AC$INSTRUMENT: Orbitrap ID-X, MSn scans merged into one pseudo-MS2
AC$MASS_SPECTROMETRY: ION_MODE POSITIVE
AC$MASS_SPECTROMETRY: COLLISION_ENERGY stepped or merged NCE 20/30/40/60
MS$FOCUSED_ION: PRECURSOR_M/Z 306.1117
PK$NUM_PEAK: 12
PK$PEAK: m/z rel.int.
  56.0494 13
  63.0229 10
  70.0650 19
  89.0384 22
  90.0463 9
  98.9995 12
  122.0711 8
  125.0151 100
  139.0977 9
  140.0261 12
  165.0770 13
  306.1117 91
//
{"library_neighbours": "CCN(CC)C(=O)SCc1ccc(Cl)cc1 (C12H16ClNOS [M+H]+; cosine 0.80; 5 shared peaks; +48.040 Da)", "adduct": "[M+H]+", "candidate_formulas": "C14H16ClN5O (+0.3 ppm), C14H15F4NO2 (+1.7 ppm), C10H17FN5O3P (-2.9 ppm); 23 CHNOPSFCl formulas within 5 ppm", "formula": "C14H16ClN5O", "fragments": "165.0770 C7H9N4O+, 140.0261 C7H7ClN+, 139.0977 C6H11N4+, 125.0151 C7H6Cl+, 90.0463 C7H6+, 89.0384 C7H5+, 70.0650 C4H8N+, 56.0494 C3H6N+", "diagnostic_ions": "125.0151 = chlorobenzyl", "smiles": "O=C(NCc1ccc(Cl)cc1)N1CC(Cn2ccnn2)C1"}
